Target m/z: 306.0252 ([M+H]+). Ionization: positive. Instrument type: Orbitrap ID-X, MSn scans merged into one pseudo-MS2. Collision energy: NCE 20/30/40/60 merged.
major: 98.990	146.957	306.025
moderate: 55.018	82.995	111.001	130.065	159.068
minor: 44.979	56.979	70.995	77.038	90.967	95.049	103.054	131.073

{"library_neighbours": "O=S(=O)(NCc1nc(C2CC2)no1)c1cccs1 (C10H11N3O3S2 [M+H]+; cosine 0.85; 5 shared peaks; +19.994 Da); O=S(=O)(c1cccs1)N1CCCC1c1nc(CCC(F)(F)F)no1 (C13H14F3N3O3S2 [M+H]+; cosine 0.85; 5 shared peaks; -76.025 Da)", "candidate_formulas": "C14H11NO3S2 (-0.4 ppm), C10H7F3N3O3P (+0.7 ppm), C7H14ClFN3O3PS (+4.3 ppm), C13H6F2N3O2P (+4.4 ppm); 31 CHNOPSFCl formulas within 5 ppm", "formula": "C14H11NO3S2", "precursor_ion": "C14H12NO3S2+", "fragments": "146.957 C4H3O2S2+; 130.065 C9H8N+; 82.995 C4H3S+", "smiles": "Cc1cc(=O)n(S(=O)(=O)c2cccs2)c2ccccc12"}
